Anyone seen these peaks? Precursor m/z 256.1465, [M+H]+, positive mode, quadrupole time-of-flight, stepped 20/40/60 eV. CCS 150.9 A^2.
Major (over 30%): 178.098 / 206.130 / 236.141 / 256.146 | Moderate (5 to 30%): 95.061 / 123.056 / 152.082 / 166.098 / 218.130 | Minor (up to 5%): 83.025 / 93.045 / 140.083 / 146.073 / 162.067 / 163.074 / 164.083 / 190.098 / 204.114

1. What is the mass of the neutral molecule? 255.1383
2. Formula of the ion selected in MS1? C12H19FN3O2+
3. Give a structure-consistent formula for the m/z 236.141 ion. C12H18N3O2+
4. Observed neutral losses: FH (hydrogen fluoride) to 236.141
5. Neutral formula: C12H18FN3O2
6. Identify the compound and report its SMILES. COc1cc(C)nc(N2CCCC(F)(CO)C2)n1
